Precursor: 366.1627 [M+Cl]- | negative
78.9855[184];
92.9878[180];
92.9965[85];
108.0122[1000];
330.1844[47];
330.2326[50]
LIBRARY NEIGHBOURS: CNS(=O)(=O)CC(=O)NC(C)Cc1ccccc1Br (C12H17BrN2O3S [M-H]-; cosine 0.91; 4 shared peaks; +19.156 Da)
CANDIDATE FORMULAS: C15H29N3O3S (+1.0 ppm), C10H24F3N7O2 (-3.2 ppm), C16H30NO4P (+6.2 ppm), C11H25N9OS (+9.1 ppm); 21 CHNOPSFCl formulas within 10 ppm
FORMULA: C15H29N3O3S
FRAGMENTS: 330.1844 C15H28N3O3S-; 108.0122 C2H6NO2S-; 78.9855 CH3O2S-
GROUPS: amide; tertiary amine; sulfonamide; piperidine
SMILES: CNS(=O)(=O)CC(=O)NCC1(N2CCCCC2)CCCCC1
INSTRUMENT: Bruker timsTOF Pro 2
COLLISION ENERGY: 40 eV
CCS: 185.0
